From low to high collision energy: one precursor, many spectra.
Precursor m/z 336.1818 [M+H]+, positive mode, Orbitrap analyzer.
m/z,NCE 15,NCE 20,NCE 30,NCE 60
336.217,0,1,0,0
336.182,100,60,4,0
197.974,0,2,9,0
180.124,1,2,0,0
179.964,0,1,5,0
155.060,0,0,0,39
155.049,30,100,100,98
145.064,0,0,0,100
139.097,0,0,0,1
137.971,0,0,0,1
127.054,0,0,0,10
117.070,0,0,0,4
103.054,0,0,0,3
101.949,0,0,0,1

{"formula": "C19H21N5O", "smiles": "Cc1nnc(N2CCN(C(=O)c3cccc4ccccc34)CC2)n1C"}
